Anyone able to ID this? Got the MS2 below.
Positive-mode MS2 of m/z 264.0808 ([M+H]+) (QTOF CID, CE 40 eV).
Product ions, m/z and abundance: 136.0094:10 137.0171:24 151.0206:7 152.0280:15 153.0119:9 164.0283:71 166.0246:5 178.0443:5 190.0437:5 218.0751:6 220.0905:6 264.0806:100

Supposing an [M+H]+ ion, M works out to 264.0808 - 1.0073 = 263.0735 Da.
The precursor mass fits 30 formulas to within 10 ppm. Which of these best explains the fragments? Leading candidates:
C7H16F2NO5P +0.4 ppm, 90%
C12H13N3O2S +2.6 ppm, 97%
C11H15ClFNO3 +4.1 ppm, 97%
C10H15FNO4P +4.8 ppm, 90%
C5H13F3N5O2P -9.0 ppm, 83%
Result: C12H13N3O2S (+2.6 ppm, RDBE 8). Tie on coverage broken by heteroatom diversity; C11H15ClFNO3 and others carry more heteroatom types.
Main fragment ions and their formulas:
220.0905 C11H14N3S+, loss of carbon dioxide (CO2)
218.0751 C11H12N3S+, loss of formic acid (or H2O + CO) (CH2O2)
178.0443 C8H8N3S+, loss of C4H6O2
164.0283 C7H6N3S+, loss of C5H8O2
152.0280 C6H6N3S+, loss of C6H8O2
137.0171 C6H5N2S+, loss of C6H9NO2
136.0094 C6H4N2S+, loss of C6H10NO2
Pieces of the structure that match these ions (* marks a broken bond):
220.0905 *C1CCCN(c2ncnc3ccsc23)C1
218.0751 *C1CCCN(c2ncnc3ccsc23)C1
152.0280 *N(*)c1ncnc2ccsc12
137.0171 *c1ncnc2ccsc12
It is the C12H13N3O2S compound drawn as O=C(O)C1CCCN(c2ncnc3ccsc23)C1.
